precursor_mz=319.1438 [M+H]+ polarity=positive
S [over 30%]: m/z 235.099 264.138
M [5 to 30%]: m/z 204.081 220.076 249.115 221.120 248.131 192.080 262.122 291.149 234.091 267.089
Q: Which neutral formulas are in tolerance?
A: C20H18N2O2 (-1.0 ppm), C17H22ClF3 (+1.0 ppm), C12H22N4O4S (+1.1 ppm), C15H19ClN6 (+1.7 ppm); 22 CHNOPSFCl formulas within 5 ppm
Q: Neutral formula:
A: C20H18N2O2
Q: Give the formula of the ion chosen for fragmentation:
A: C20H19N2O2+
Q: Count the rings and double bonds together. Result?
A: 13
Q: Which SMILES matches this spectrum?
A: COc1cccc(-c2cc(C(=O)NC3CC3)c3ccccc3n2)c1
Q: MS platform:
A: Orbitrap ID-X
Q: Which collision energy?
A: 60% (normalized)
